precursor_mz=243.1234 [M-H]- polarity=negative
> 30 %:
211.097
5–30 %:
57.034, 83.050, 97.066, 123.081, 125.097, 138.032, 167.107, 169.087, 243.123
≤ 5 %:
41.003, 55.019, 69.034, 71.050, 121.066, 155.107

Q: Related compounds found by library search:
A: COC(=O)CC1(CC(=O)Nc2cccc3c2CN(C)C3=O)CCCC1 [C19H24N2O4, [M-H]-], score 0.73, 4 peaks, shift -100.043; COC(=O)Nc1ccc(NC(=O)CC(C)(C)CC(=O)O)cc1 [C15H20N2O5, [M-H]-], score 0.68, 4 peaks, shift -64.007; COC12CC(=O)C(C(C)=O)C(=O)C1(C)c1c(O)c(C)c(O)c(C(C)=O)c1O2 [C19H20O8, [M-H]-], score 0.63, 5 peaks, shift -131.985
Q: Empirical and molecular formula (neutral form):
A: C12H20O5
Q: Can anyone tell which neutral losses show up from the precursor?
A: CH4O (methanol) to 211.097
Q: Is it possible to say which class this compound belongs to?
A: Medium-chain hydroxy acids and derivatives
Q: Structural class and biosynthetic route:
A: Fatty acids; Fatty Acids and Conjugates
Q: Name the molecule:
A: 8-hydroxy-3-methoxycarbonyl-2-methylidenenonanoic acid
Q: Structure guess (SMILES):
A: O=C(O)C(=C)C(CCCCC(C)O)C(=O)OC
Q: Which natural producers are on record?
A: Apiospora montagnei
Q: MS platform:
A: Orbitrap ID-X, MSn scans merged into one pseudo-MS2
Q: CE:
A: merged NCE 20/30/40/60
